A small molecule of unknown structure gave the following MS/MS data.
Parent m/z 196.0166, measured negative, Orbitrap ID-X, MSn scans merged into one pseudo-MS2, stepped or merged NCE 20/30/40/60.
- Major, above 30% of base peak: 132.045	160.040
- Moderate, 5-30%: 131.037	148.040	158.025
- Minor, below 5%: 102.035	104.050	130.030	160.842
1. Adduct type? [M+Cl]-
2. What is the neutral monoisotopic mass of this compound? 161.0477
3. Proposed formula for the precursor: C9H7ClNO2-
4. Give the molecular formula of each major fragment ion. 160.040 C9H6NO2-; 132.045 C8H6NO-; 131.037 C8H5NO-; 104.050 C7H6N-; 102.035 C7H4N-
5. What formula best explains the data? C9H7NO2
6. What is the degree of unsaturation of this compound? 7
7. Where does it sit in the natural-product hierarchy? Alkaloids / Tryptophan alkaloids / Simple indole alkaloids
8. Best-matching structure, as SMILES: O=Cc1c[nH]c2cccc(O)c12
9. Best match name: 4-hydroxy-1H-indole-3-carbaldehyde
10. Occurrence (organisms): Arabidopsis thaliana
